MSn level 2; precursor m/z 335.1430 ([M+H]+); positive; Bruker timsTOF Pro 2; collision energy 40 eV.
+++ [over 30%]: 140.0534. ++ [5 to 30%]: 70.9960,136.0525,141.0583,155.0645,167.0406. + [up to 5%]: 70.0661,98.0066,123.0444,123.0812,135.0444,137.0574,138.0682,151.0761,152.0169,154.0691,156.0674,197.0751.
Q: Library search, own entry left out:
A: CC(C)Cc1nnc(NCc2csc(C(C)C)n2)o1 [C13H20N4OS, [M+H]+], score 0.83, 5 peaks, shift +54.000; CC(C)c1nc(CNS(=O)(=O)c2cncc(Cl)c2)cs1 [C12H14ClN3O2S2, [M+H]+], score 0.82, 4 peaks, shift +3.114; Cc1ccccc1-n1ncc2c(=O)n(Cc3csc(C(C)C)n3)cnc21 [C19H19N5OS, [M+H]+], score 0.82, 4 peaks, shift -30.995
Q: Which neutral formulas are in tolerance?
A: C13H25ClF2O5 (-0.4 ppm), C17H20ClFN4 (-1.0 ppm), C17H22N2O3S (+1.8 ppm), C13H22N2O8 (-5.7 ppm), C13H24ClN4O2P (+9.5 ppm); 63 CHNOPSFCl formulas within 10 ppm
Q: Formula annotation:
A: C17H22N2O3S
Q: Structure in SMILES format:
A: c1(C(C)C)nc(CNC(=O)COc2ccc(C)cc2OC)cs1
